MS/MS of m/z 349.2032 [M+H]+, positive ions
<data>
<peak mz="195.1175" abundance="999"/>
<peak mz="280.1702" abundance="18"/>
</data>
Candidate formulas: C18H33FOS2 (+0.7 ppm), C21H24N4O (+2.6 ppm), C11H25FN10S (-2.6 ppm), C21H32S2 (+4.0 ppm), C18H30F2O2S (+7.1 ppm); 32 CHNOPSFCl formulas within 10 ppm. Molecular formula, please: C21H24N4O. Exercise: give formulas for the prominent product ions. 195.1175 C15H15+. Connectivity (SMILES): Cc1ccc(C(NC(=O)CCCn2cncn2)c2ccccc2)cc1C. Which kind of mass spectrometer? Bruker timsTOF Pro 2. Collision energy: 20 eV. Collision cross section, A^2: 185.4.
